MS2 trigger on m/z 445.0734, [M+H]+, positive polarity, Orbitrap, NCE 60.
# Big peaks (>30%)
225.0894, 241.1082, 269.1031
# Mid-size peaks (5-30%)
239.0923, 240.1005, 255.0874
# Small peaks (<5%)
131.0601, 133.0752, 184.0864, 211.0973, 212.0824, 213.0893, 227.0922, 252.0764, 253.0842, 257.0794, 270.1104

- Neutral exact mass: 444.0659
- Formula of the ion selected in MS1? C20H18ClN4O4S+
- Top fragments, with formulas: 269.1031 C14H13N4O2+, 255.0874 C13H11N4O2+, 241.1082 C13H13N4O+, 239.0923 C13H11N4O+, 211.0973 C12H11N4+
- How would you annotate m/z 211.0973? C12H11N4+
- Loss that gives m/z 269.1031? C6H5ClO2S
- Which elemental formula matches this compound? C20H17ClN4O4S
- Sum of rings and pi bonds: 14
- What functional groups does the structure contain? methoxy; aniline nitrogen; sulfonamide; benzene ring; imidazole; aryl chloride
- Report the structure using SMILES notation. COc1ccc2nc(-c3ccc(OC)c(NS(=O)(=O)c4ccccc4Cl)c3)cn2n1
